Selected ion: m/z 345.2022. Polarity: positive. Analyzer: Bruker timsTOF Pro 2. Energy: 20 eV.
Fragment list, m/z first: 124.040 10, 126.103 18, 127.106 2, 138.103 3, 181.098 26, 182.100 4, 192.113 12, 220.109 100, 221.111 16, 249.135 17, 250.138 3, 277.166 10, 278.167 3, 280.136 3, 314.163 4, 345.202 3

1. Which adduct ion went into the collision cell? [M+H]+
2. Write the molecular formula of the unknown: C17H24N6O2
3. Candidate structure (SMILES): Cc1c(C2C(C(=O)N(C)CCn3cccn3)CC(=O)N2C)cnn1C
